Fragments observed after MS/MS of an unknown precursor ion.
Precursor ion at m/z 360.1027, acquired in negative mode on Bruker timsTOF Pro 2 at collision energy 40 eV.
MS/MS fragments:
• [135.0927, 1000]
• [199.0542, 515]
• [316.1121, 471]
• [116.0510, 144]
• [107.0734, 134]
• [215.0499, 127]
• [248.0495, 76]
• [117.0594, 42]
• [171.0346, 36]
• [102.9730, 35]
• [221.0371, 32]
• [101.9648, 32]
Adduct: [M-H]-
Formula: C17H19N3O4S
Groups: carboxylic acid; aniline nitrogen; sulfonamide; benzene ring; pyrazole
Smiles: O=C(O)c1cccc2c1N(S(=O)(=O)c1cnn(C3CCCC3)c1)CC2
